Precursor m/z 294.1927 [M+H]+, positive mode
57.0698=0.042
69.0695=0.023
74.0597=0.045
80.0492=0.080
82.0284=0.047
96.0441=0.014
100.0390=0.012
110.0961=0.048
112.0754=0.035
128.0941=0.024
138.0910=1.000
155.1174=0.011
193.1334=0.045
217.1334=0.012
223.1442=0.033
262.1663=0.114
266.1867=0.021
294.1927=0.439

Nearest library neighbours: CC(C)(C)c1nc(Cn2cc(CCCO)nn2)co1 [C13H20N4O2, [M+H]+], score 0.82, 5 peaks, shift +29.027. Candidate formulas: C14H23N5O2 (+0.8 ppm), C14H31NOS2 (+2.4 ppm), C11H24FN5O3 (-3.1 ppm), C12H28N3O3P (-4.8 ppm); 5 CHNOPSFCl formulas within 5 ppm. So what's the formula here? C14H23N5O2. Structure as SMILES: CC(C)(C)c1nc(Cn2cc(CC(N)COC)nn2)co1. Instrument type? Orbitrap ID-X. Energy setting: 20% (normalized).
